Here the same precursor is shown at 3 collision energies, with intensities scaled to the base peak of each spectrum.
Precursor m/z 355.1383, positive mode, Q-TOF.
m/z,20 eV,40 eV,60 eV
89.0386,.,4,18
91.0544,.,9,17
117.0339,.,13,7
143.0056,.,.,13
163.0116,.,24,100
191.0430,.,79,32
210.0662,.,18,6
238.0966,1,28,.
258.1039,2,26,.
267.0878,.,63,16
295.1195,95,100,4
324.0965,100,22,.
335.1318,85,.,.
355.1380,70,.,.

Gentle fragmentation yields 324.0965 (C15H13F3N3O2+) as the main ion, while stronger fragmentation makes 163.0116 (C5H2F3N2O+) the main ion.
The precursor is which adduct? [M+H]+
Propose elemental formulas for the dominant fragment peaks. 335.1318 C16H17F2N4O2+; 324.0965 C15H13F3N3O2+; 295.1195 C16H15N4O2+; 267.0878 C14H11N4O2+; 258.1039 C14H13FN3O+; 238.0966 C14H12N3O+; 191.0430 C7H6F3N2O+; 163.0116 C5H2F3N2O+
Formula: C16H17F3N4O2
Which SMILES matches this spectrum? CCn1cc(C(=O)Nc2cc(C(=O)NC)ccc2C)c(C(F)(F)F)n1
